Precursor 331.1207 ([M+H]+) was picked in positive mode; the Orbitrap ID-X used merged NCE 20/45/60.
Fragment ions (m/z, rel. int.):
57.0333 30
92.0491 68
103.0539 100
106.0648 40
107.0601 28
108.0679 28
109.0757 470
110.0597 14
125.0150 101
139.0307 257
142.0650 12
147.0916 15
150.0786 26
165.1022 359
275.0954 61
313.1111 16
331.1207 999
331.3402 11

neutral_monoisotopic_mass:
330.1135
Possible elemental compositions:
C18H19ClN2O2 (-0.2 ppm), C15H23Cl2F3 (+1.6 ppm), C16H15FN4O3 (+1.8 ppm), C12H14N10S (+3.2 ppm); 29 CHNOPSFCl formulas within 5 ppm
Provide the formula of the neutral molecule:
C18H19ClN2O2
Which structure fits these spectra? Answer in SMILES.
CCC(=O)Nc1ccc(NC(=O)CCc2ccccc2Cl)cc1
